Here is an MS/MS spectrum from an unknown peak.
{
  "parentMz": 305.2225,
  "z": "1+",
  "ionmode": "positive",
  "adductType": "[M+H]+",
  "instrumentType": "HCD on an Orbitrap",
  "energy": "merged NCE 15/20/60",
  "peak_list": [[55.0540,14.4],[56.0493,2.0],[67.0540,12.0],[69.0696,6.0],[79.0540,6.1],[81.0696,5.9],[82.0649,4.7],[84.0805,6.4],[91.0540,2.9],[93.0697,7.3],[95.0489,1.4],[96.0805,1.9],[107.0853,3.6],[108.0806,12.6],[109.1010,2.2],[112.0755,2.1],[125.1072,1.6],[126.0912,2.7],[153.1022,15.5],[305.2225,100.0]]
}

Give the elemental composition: C18H28N2O2
Substructures: amide; piperidine
SMILES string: O=C(CCC1CCCCCC1)N1CCC(c2cnco2)CC1
